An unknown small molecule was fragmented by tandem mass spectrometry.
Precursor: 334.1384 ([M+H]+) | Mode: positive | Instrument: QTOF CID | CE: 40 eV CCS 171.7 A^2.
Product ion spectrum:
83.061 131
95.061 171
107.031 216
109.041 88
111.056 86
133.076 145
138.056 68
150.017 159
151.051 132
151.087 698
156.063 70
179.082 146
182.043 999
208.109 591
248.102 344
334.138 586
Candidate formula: C14H18F3N3O3
Which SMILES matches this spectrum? COC1(C(F)(F)F)CN(C(=O)C2CCOC2c2ccnn2C)C1
Structure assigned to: 5-[(2R,3R)-3-[3-methoxy-3-(trifluoromethyl)azetidine-1-carbonyl]oxolan-2-yl]-1-methyl-1H-pyrazole
